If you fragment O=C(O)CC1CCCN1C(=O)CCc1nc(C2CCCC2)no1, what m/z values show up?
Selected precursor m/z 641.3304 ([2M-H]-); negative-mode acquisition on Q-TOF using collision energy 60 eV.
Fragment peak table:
128.0709 100 <C6H10NO2->, 139.0875 16 <C7H11N2O->, 166.0639 6 <C7H8N3O2->, 180.1143 5 <C9H14N3O->, 191.0815 4 <C10H11N2O2->, 276.1706 56 <C15H22N3O2->
